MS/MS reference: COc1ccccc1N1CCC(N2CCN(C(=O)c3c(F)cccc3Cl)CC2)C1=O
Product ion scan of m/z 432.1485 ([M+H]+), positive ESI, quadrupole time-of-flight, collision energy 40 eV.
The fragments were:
strong (>30%): 136.076
medium (5-30%): 120.045 [C7H6NO+] 121.053 156.986 [C7H3ClFO+] 200.028 [C9H8ClFNO+] 226.044 [C11H10ClFNO+] 269.085 [C13H15ClFN2O+]
